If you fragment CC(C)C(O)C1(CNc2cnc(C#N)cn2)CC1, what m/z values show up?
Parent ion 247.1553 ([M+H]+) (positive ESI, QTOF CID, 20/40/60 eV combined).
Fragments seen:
229.144|100 C13H17N4+, 121.050|96 C5H5N4+, 159.067|82 C8H7N4+, 94.041|38 C4H4N3+, 133.051|35 C6H5N4+,
105.044|35, 109.101|28 C8H13+, 173.083|25 C9H9N4+
